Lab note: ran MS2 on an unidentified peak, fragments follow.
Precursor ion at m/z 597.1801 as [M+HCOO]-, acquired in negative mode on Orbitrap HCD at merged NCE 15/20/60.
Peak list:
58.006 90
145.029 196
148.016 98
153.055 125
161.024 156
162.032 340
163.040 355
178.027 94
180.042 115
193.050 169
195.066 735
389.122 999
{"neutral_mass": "552.1843", "precursor_ion": "C27H33O15-", "fragments": "389.122 C20H21O8-; 195.066 C10H11O4-; 193.050 C10H9O4-; 163.040 C9H7O3-; 162.032 C9H6O3-; 161.024 C9H5O3-; 153.055 C8H9O3-; 145.029 C9H5O2-", "formula": "C26H32O13", "rdbe": "11", "class": "Lignan glycosides", "np_class": "Shikimates and Phenylpropanoids > Lignans", "groups": "phenol; alcohol; methoxy; glycoside; benzene ring", "smiles": "COc1cc(C2OCC3(O)C(c4ccc(OC5OC(CO)C(O)C(O)C5O)c(OC)c4)OCC23O)ccc1O", "name": "Prinsepiol-4-O-Beta-D-Glucopyranoside"}
